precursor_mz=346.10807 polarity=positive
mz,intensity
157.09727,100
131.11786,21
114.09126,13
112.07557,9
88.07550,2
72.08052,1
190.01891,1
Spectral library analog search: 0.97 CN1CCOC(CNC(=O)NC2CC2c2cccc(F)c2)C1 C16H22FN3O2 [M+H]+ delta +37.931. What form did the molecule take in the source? [M+H]+. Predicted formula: C15H21Cl2N3O2. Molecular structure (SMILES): CN1CCOC(CNC(=O)NCCc2cc(Cl)cc(Cl)c2)C1. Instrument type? Orbitrap ID-X. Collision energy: NCE 30.
